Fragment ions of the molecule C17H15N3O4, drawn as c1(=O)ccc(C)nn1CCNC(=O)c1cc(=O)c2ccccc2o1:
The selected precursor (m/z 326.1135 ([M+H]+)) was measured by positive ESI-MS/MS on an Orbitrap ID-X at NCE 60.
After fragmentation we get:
{"x": [216.0657, 188.0706, 173.0233, 161.0596, 145.0283, 137.0708, 129.0446, 121.0282, 117.0333, 111.0551, 91.0541, 89.0384],
 "I": [40, 7, 24, 7, 17, 52, 24, 7, 26, 37, 10, 100],
 "ion": ["C12H10NO3+", "C11H10NO2+", "C10H5O3+", "", "C9H5O2+", "C7H9N2O+", "", "", "C8H5O+", "C5H7N2O+", "", ""]}
